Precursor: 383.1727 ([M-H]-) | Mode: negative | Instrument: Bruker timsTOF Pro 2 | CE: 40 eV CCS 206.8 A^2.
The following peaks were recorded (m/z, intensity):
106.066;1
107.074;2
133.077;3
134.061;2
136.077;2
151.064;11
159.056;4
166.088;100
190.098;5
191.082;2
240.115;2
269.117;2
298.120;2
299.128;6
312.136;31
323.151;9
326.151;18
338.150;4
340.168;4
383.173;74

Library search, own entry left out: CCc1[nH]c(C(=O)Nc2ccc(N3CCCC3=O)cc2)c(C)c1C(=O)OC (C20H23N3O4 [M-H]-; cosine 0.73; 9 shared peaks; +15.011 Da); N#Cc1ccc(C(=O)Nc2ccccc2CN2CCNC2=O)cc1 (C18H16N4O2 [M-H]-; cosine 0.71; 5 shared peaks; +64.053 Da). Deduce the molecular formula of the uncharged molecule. C20H24N4O4. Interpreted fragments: 326.151 C18H20N3O3-, 323.151 C18H19N4O2-, 312.136 C17H18N3O3-, 190.098 C10H12N3O-, 166.088 C9H12NO2-. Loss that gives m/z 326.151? C2H3NO. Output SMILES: CCc1[nH]c(C(=O)Nc2cccc(N3CCCNC3=O)c2)c(C)c1C(=O)OC.
